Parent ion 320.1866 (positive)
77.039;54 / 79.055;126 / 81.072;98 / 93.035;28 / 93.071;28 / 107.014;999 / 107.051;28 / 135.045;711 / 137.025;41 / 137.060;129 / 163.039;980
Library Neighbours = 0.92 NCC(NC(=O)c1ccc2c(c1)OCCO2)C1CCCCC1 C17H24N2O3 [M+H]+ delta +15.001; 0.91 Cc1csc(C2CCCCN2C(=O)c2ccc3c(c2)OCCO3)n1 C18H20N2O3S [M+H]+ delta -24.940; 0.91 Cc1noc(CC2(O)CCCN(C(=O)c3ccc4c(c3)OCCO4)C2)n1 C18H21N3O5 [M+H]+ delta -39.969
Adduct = [M+H]+
Formula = C18H25NO4
Fragments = 163.039 C9H7O3+; 137.060 C8H9O2+; 135.045 C8H7O2+; 107.014 C6H3O2+; 79.055 C6H7+
Diagnostic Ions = 77.039 = phenyl
Groups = amide, alcohol, benzene ring
Smiles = O=C(NC(CCO)C1CCCCC1)c1ccc2c(c1)OCCO2
Instrument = Bruker timsTOF Pro 2
Collision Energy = 60 eV
